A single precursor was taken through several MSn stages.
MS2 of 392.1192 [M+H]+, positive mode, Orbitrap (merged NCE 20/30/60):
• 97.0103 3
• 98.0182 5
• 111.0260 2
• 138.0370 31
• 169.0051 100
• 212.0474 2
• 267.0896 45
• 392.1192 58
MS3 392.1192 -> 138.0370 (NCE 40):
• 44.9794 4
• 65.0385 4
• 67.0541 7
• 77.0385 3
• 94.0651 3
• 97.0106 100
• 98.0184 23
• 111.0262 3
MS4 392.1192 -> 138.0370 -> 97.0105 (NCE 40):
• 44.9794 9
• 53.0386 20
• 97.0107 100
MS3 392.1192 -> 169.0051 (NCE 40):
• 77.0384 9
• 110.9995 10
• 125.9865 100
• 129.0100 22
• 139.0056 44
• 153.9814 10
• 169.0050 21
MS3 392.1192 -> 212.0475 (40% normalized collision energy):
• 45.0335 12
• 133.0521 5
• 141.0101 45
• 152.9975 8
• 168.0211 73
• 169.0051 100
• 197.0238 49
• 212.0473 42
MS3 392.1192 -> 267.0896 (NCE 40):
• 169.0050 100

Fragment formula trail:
C19H23ClN3O2S+ -(C12H15ClN2O2)-> C7H8NS+ -(C2H3N)-> C5H5S+
C19H23ClN3O2S+ -(C11H17N3S)-> C8H6ClO2+
C19H23ClN3O2S+ -(C9H12N2S)-> C10H11ClNO2+
C19H23ClN3O2S+ -(C6H7NS)-> C13H16ClN2O2+
Suggest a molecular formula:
C19H22ClN3O2S
Write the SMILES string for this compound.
C1CC1c1csc(CN2CCN(C(=O)c3cc(Cl)ccc3OC)CC2)n1
